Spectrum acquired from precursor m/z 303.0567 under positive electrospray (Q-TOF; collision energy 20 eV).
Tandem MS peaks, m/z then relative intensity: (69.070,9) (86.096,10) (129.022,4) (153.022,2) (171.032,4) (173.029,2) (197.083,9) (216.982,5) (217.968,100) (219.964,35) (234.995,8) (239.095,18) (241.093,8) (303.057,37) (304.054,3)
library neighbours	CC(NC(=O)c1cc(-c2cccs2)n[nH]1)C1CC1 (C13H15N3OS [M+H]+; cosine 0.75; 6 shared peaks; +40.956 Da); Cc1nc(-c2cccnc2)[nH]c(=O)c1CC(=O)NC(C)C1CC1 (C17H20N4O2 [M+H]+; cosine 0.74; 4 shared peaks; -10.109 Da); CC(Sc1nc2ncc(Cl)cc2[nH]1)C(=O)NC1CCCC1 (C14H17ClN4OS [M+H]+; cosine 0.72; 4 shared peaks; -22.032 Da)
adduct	[M+H]+
formula	C12H15ClN2O3S
groups	amide, sulfone, pyridine, aryl chloride
smiles	CC(NC(=O)CS(=O)(=O)c1ncccc1Cl)C1CC1
